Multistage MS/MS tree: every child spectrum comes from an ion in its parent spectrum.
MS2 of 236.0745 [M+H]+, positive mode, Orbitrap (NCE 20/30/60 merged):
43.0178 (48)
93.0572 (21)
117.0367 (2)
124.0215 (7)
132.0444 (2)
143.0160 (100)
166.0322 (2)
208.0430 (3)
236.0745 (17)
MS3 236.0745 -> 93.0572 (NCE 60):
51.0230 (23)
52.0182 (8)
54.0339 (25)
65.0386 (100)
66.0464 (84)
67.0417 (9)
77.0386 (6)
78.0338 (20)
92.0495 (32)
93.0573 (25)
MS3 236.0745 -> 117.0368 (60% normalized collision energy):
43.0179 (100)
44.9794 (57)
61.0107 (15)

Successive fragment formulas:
C12H14NO2S+ -(C6H7O2S)-> C6H7N+
C12H14NO2S+ -(C7H5NO)-> C5H9OS+
{"formula": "C12H13NO2S", "class": "Anilides", "smiles": "CC1=C(C(=O)Nc2ccccc2)SCCO1", "name": "Carboxin"}
